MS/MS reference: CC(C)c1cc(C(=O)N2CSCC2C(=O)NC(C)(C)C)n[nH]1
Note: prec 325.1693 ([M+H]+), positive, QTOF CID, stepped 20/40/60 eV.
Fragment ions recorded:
WEAK: 79.0544 122.0506
MEDIUM: 105.0702 252.0822 [C11H14N3O2S+]
STRONG: 137.0716 [C7H9N2O+] 224.0857 [C10H14N3OS+]
